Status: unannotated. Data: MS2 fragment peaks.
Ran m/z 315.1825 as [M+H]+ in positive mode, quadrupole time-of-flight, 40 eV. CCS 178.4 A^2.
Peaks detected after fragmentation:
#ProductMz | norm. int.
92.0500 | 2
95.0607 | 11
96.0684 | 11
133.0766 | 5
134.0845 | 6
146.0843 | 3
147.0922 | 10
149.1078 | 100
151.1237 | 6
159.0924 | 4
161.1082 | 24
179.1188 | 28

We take [M+H]+, so the intact neutral weighs 315.1825 - 1.0073 = 314.1752 Da.
Of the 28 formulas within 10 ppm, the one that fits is C17H22N4O2 (+3.0 ppm, RDBE 9).
Diagnostic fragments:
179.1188 C10H15N2O+, loss of C7H8N2O
161.1082 C10H13N2+, loss of C7H10N2O2
149.1078 C9H13N2+, loss of C8H10N2O2
96.0684 C5H8N2+, loss of C12H15N2O2
95.0607 C5H7N2+, loss of C12H16N2O2
Fragment-to-structure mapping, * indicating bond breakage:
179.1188 *C(c1nccn1C)C1CCOCC1
96.0684 *C(*)c1nccn1C
95.0607 *C(*)c1nccn1C
What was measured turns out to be Cc1cccc(C(=O)NC(c2nccn2C)C2CCOCC2)n1, i.e. C17H22N4O2.
